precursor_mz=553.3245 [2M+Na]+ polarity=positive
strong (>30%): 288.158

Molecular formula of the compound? C15H23NO3. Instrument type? Bruker timsTOF Pro 2. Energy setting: 20 eV. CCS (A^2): 238.2.
